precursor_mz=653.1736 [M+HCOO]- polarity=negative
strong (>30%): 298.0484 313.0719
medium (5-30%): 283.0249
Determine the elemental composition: C28H32O15. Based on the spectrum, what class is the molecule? Phenylpropanoids and polyketides / Isoflavonoids. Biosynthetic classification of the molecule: Shikimates and Phenylpropanoids; Isoflavonoids; Isoflavones. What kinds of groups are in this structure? phenol, alcohol, methoxy, glycoside, benzene ring. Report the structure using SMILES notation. COc1ccc(-c2coc3cc(OC4OC(COC5OCC(O)C(O)C5O)C(O)C(O)C4O)c(OC)c(O)c3c2=O)cc1. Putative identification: Kakkalide. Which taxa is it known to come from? Pueraria montana. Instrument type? Orbitrap ID-X. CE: merged NCE 15/20/60.
